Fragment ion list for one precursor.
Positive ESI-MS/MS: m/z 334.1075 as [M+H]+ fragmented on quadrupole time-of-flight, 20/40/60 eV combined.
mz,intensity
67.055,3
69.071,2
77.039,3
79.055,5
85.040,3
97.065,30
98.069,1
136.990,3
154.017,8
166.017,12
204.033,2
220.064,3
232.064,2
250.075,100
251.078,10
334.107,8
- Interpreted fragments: 250.075 C12H13ClN3O+; 166.017 C7H5ClN3+; 154.017 C6H5ClN3+; 97.065 C6H9O+; 79.055 C6H7+
- Precursor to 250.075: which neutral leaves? C3H4N2O
- Based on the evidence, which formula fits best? C15H16ClN5O2
- What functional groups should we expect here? nitrile, pyridine, aryl chloride
- Annotation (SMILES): c1c(C#N)cnc(NC(c2nc(C)no2)C2CCOCC2)c1Cl
